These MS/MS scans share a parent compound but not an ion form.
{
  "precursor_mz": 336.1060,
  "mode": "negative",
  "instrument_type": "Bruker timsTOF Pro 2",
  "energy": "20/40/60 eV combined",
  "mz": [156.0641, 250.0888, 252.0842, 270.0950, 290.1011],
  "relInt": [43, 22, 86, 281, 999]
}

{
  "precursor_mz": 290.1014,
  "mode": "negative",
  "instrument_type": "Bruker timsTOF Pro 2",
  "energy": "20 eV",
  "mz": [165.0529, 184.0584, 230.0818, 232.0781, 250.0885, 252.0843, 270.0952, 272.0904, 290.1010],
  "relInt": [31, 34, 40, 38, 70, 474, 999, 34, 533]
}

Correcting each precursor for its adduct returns 291.1078 from 336.1060 as [M+HCOO]-, 291.1087 from 290.1014 as [M-H]-.
Which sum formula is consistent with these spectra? C13H16F3NO3. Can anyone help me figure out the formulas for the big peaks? from the [M-H]- precursor, 270.0952 C13H14F2NO3-; 252.0843 C13H12F2NO2-; 250.0885 C13H13FNO3-; 232.0781 C13H11FNO2-; 230.0818 C13H12NO3-. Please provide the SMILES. O=C(NCC1(O)CCCC(C(F)(F)F)C1)c1ccco1. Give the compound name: N-{[1-hydroxy-3-(trifluoromethyl)cyclohexyl]methyl}furan-2-carboxamide.
